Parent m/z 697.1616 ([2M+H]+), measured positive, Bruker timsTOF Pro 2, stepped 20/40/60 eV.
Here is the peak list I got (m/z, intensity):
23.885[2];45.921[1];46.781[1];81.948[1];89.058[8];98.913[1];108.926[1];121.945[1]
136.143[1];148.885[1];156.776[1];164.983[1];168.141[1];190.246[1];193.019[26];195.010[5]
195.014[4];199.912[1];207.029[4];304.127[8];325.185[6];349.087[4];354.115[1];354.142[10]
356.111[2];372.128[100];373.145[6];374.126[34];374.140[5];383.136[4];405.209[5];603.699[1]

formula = C16H16N2O5S
precursor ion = C32H33N4O10S2+
smiles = C1CCOC1c1ncc(C(=O)Nc2ccc(C(=O)O)c(OC)c2)s1
